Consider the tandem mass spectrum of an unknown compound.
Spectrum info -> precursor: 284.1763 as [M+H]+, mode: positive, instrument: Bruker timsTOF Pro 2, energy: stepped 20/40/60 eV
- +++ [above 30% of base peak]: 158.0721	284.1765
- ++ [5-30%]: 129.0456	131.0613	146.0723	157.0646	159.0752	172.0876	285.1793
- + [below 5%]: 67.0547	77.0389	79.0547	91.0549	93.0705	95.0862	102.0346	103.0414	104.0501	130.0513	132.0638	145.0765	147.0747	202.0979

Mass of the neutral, [M+H]+ basis: 284.1763 - 1.0073 = 283.1690 Da
15 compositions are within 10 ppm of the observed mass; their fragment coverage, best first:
C17H21N3O +2.0 ppm, 80%
C15H26NO2P -3.9 ppm, 63%
C10H18FN9 +7.4 ppm, 35%
C7H19F2N9O +3.4 ppm, 25%
Fragment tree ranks C17H21N3O first (+2.0 ppm, RDBE 9).
Proposed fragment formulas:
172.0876 C10H10N3+, loss of C7H12O
158.0721 C9H8N3+, loss of C8H14O
146.0723 C8H8N3+, loss of C9H14O
131.0613 C8H7N2+, loss of C9H15NO
129.0456 C8H5N2+, loss of C9H17NO
Hit: 1-(quinazolin-4-yl)-decahydroquinolin-4-ol, C17H21N3O, OC1CCN(c2ncnc3ccccc23)C2CCCCC12
